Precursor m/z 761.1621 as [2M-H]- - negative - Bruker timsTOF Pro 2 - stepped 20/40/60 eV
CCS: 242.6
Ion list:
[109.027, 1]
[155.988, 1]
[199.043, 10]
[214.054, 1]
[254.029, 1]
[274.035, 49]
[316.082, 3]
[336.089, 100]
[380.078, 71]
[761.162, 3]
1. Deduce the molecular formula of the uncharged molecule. C15H18F3NO5S
2. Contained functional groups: carboxylic acid; sulfonamide; benzene ring; pyrrolidine; trifluoromethyl
3. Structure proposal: CC(C)Oc1ccc(S(=O)(=O)N2CCC(C(=O)O)(C(F)(F)F)C2)cc1
